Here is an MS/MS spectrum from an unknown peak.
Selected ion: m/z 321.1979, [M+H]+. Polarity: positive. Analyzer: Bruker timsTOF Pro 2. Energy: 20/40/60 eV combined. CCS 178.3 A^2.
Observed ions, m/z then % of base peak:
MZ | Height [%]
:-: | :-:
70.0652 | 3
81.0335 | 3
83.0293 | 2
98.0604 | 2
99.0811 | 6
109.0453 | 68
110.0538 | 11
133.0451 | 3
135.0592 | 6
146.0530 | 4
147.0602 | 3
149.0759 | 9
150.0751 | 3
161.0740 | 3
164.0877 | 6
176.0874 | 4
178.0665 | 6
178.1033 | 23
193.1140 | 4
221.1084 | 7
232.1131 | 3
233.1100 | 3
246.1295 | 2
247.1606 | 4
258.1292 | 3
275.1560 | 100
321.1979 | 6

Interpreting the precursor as [M+H]+ gives M = 321.1979 - 1.0073, i.e. 320.1906 Da.
At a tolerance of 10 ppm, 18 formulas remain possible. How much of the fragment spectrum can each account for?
C18H25FN2O2 +1.9 ppm, 90%
C8H23F3N8O2 +3.2 ppm, 50%
C11H22F2N8O +6.7 ppm, 75%
C13H28N4O3S +7.5 ppm, 63%
Top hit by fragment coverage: C18H25FN2O2 [+1.9 ppm, RDBE 7]
Working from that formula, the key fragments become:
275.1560 C16H20FN2O+, loss of ethanol (C2H6O)
178.1033 C11H13FN+, loss of C7H13NO2
149.0759 C10H10F+, loss of C8H16N2O2
110.0538 C7H7F+, loss of C11H19N2O2
109.0453 C7H6F+, loss of C11H20N2O2; fluorobenzyl
Matched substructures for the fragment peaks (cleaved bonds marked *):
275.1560 *C(C(=O)N1CCC(c2ccc(F)cc2)C(N)C1)C1CC1
110.0538 *C(*)c1ccc(F)cc1
109.0453 *C(*)c1ccc(F)cc1
Hence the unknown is CCOC(C(=O)N1CCC(c2ccc(F)cc2)C(N)C1)C1CC1, corresponding to C18H25FN2O2.
